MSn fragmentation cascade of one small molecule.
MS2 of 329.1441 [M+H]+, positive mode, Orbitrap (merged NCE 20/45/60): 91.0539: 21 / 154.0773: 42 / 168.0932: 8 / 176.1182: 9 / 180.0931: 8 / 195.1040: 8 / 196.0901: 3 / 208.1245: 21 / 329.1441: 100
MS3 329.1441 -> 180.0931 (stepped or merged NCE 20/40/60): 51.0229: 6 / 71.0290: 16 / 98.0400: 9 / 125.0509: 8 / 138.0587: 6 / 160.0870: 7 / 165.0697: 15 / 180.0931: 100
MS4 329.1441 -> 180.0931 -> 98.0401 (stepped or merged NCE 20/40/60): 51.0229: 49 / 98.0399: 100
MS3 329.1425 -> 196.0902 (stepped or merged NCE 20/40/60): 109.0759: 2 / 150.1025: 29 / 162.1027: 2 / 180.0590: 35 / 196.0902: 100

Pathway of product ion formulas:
C14H22FN4O2S+ -(C5H11NO2S)-> C9H11FN3+
Q: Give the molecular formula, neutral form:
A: C14H21FN4O2S
Q: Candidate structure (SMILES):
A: CCc1ncnc(N2CCC(NS(=O)(=O)C3CC3)CC2)c1F
Q: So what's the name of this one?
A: N-[1-(6-ethyl-5-fluoropyrimidin-4-yl)piperidin-4-yl]cyclopropanesulfonamide
